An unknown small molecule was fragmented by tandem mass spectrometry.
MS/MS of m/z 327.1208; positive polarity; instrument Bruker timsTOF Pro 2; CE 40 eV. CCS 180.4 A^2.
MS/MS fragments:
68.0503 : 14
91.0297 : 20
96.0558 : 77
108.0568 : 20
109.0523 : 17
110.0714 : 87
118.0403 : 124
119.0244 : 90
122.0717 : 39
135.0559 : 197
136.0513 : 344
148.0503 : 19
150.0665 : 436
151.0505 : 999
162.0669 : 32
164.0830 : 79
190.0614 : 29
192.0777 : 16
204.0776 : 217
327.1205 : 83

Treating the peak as [M+H]+ leaves a neutral of 327.1208 - 1.0073 = 326.1135 Da.
Formula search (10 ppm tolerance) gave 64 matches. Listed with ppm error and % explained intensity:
C12H15FN6O4 -1.1 ppm, 100%
C15H14N6O3 +2.4 ppm, 100%
C13H19N4O4P -2.7 ppm, 100%
C14H19ClN4O3 -3.2 ppm, 100%
Fragment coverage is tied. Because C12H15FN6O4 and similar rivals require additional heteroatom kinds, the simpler C15H14N6O3 is chosen (+2.4 ppm; RDBE 12).
Interpretation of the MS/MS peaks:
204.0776 C10H10N3O2+, loss of C5H5N3O
164.0830 C8H10N3O+, loss of C7H5N3O2
150.0665 C7H8N3O+, loss of C8H7N3O2
136.0513 C6H6N3O+, loss of C9H9N3O2
135.0559 C7H7N2O+, loss of C8H8N4O2
119.0244 C6H3N2O+, loss of C9H12N4O2
118.0403 C6H4N3+, loss of C9H11N3O3
110.0714 C5H8N3+, loss of C10H7N3O3
96.0558 C4H6N3+, loss of C11H9N3O3
Q: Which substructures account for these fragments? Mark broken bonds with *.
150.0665 *C1CC(=O)N(c2cn[nH]c2)C1
136.0513 *CC(=O)N(C*)c1cn[nH]c1
96.0558 *CN(*)c1cn[nH]c1
These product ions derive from COc1cc(-c2noc(C3CC(=O)N(c4cn[nH]c4)C3)n2)ccn1, molecular formula C15H14N6O3.
